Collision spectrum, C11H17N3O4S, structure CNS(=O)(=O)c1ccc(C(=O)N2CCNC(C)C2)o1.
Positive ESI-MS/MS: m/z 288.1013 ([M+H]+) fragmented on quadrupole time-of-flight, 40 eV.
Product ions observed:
* 68.0494 -> 31 C4H6N+
* 78.0006 -> 13 CH4NOS+
* 84.0813 -> 2 C5H10N+
* 95.0116 -> 12 C5H3O2+
* 96.0446 -> 37 C5H6NO+
* 108.0452 -> 5 C6H6NO+
* 109.0518 -> 3 C6H7NO+
* 111.0063 -> 11
* 111.0097 -> 7
* 116.0473 -> 2
* 122.0608 -> 3 C7H8NO+
* 124.0396 -> 45 C6H6NO2+
* 136.0395 -> 4 C7H6NO2+
* 167.0805 -> 2 C8H11N2O2+
* 188.0015 -> 100 C6H6NO4S+
* 231.0394 -> 3
* 231.0456 -> 26 C8H11N2O4S+
* 233.0380 -> 3
* 271.0749 -> 3 C11H15N2O4S+
